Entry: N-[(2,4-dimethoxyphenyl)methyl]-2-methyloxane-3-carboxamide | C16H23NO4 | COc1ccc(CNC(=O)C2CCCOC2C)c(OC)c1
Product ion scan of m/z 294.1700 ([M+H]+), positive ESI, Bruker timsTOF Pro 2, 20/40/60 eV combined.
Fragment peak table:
<mzs>77.0391 78.0466 91.0547 106.0419 121.0655 127.0762 151.0767</mzs>
<intensities>53 34 139 22 347 44 999</intensities>
<label>"C6H5+" "C6H6+" "C7H7+" "C7H6O+" "C8H9O+" "C7H11O2+" "C9H11O2+"</label>
